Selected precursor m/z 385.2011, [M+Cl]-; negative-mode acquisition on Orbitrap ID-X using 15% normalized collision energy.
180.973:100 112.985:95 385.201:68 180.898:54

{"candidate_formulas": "C18H30N4O3 (-0.3 ppm), C11H30N10OS (-2.2 ppm), C18H33ClF2N2 (+4.8 ppm); 11 CHNOPSFCl formulas within 5 ppm", "formula": "C18H30N4O3", "precursor_ion": "C18H30ClN4O3-"}
